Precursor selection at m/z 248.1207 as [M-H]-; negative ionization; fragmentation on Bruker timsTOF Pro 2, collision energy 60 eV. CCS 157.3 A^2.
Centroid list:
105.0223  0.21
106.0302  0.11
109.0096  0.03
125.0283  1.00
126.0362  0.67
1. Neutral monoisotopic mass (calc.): 249.1277
2. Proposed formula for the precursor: C13H15FN3O-
3. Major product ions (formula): 126.0362 C6H5FNO-, 125.0283 C6H4FNO-, 106.0302 C6H4NO-, 105.0223 C6H3NO-
4. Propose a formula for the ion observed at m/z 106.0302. C6H4NO-
5. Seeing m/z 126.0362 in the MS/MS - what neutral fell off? C7H10N2
6. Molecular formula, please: C13H16FN3O
7. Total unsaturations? 7
8. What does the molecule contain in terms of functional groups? aniline nitrogen; benzene ring; imidazole; aryl fluoride
9. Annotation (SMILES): CCCOc1cc(F)ccc1NCc1ncc[nH]1
